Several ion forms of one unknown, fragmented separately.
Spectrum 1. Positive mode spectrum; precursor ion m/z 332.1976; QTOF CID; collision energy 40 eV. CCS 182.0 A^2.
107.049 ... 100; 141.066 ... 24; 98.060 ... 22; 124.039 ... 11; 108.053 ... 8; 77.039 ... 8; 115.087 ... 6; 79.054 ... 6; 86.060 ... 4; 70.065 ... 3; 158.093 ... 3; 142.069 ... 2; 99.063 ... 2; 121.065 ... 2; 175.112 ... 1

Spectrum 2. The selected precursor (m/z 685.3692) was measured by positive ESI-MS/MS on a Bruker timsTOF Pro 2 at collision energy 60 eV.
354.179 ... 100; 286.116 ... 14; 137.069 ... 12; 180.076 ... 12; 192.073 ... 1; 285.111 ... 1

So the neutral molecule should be 331.1903 from 332.1976 as [M+H]+; 331.1900 from 685.3692 as [2M+Na]+.
Question: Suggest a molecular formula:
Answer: C18H25N3O3
Question: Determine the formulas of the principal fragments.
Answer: from the [2M+Na]+ precursor, 354.179 C18H25N3NaO3+, 286.116 C13H17N3NaO3+, 137.069 C5H10N2NaO+
Question: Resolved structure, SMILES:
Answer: NC(=O)C1CCN(C(=O)NCc2ccccc2OC2CCCC2)C1
